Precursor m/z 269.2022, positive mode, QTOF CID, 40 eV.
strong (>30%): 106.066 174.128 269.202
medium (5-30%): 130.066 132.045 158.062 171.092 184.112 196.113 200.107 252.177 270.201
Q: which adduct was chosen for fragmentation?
[M+H-H2O]+
State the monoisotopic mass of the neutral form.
286.2045
Formulas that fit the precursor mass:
C15H27FN2O2 (-0.6 ppm), C16H31O2P (-2.4 ppm), C18H26N2O (+3.4 ppm), C8H24F2N8O (+4.8 ppm); 8 CHNOPSFCl formulas within 10 ppm
Anyone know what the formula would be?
C18H26N2O
Can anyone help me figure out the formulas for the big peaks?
252.177 C18H22N+, 196.113 C14H14N+, 184.112 C13H14N+, 174.128 C12H16N+, 171.092 C11H11N2+, 130.066 C9H8N+, 106.066 C7H8N+
Detected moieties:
amide; primary amine; benzene ring
Please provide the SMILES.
CC(C)(N)CCC(=O)N1CC2(CCCC2)c2ccccc21
